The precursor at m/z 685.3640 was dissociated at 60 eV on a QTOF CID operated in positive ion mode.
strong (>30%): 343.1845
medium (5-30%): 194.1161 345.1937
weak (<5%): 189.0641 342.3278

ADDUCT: [2M+H]+
FORMULA: C15H21F3N6
RDBE: 7
SMILES: Cc1nnc2ccc(NCCC3CCN(CC(F)(F)F)CC3)nn12
